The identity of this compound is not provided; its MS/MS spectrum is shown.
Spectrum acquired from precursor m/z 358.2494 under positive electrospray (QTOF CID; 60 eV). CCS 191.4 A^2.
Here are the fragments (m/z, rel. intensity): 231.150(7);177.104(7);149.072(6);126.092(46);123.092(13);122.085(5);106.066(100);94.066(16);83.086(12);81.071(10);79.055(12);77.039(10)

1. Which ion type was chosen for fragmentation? [M+H]+
2. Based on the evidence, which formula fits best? C21H31N3O2
3. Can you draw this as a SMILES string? Cc1cnccc1CNC(=O)C1CCC(NC(=O)CC2CCCC2)CC1
